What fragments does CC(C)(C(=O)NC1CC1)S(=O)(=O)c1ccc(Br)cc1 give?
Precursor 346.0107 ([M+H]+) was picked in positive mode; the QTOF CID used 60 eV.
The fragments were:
96.0037:792 131.0513:65 154.9494:728 158.9450:158 168.9636:130 174.9219:999 202.9167:892
